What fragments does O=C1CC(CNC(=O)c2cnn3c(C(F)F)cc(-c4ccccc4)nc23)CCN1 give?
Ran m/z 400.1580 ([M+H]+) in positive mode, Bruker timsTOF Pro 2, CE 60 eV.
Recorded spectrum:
s (above 30% of base peak): m/z 272.064 [C14H8F2N3O+]
m (5-30%): m/z 133.045	140.050	160.056	197.051	217.057	224.062 [C13H7FN3+]	244.068 [C13H8F2N3+]
Ion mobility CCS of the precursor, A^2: 195.0
